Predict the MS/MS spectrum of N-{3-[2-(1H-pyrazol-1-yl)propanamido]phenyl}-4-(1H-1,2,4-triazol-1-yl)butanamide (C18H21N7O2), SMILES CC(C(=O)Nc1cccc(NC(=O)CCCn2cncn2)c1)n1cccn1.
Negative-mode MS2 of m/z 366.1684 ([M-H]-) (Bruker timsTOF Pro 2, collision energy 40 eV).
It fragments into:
strong (>30%): 229.108 68.026 [C2H2N3-] 297.136 [C16H17N4O2-] 366.170 [C18H20N7O2-] 133.040 [C7H5N2O-]
medium (5-30%): 201.067 [C11H9N2O2-] 161.072 [C9H9N2O-] 107.061 [C6H7N2-] 255.089 [C13H11N4O2-] 136.051 [C6H6N3O-] 67.031 [C3H3N2-] 270.099 [C13H12N5O2-] 298.133 [C15H16N5O2-] 175.088 [C10H11N2O-] 187.050 [C10H7N2O2-]
weak (<5%): 227.093 [C12H11N4O-] 173.072 [C10H9N2O-] 146.048
Ion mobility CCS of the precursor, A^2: 187.3
